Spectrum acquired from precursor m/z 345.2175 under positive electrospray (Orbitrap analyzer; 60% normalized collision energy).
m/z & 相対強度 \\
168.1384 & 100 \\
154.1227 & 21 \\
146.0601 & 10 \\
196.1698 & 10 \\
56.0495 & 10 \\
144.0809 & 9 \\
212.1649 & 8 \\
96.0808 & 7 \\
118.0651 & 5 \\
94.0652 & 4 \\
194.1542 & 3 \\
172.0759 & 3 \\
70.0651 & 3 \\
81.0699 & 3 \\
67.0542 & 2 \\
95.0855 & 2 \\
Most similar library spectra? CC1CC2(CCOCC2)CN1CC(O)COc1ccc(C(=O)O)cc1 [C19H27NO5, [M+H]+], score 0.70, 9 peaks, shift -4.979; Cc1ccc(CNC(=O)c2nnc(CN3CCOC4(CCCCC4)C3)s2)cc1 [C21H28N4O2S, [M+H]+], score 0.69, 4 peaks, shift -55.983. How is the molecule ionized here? [M+H]+. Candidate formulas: C20H28N2O3 (+0.7 ppm), C10H26F2N8O3 (+1.8 ppm), C15H31F3N2OS (-2.0 ppm), C14H29N6O2P (+3.7 ppm); 16 CHNOPSFCl formulas within 5 ppm. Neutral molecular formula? C20H28N2O3. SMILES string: N1(CC(O)COc2ccc3cc[nH]c3c2)CCC2(CCOCC2)CC1.
